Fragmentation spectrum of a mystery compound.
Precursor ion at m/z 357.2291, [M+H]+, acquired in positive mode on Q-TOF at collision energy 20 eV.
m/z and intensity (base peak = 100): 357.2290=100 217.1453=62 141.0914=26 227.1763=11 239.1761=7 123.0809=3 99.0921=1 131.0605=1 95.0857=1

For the [M+H]+ case the neutral comes to 357.2291 - 1.0073 = 356.2218 Da.
Elemental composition C20H28N4O2 (+1.7 ppm, RDBE 9), picked from 36 formulas within 10 ppm.
Fragments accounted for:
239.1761 C13H23N2O2+, loss of C7H6N2
227.1763 C12H23N2O2+, loss of C8H6N2
217.1453 C12H17N4+, loss of C8H12O2
141.0914 C8H13O2+, loss of C12H16N4
123.0809 C8H11O+, loss of C12H18N4O
Assign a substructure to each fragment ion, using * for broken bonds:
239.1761 *CN1CCN(C(=O)CCC2CCCCO2)CC1
227.1763 *N1CCN(C(=O)CCC2CCCCO2)CC1
217.1453 *N1CCN(Cc2nc3ccccc3[nH]2)CC1
141.0914 *C(=O)CCC1CCCCO1
Assigned: 1-{4-[(1H-1,3-benzodiazol-2-yl)methyl]piperazin-1-yl}-3-(oxan-2-yl)propan-1-one / C20H28N4O2 / C1CCC(CCC(=O)N2CCN(Cc3nc4ccccc4[nH]3)CC2)OC1
Mirror-image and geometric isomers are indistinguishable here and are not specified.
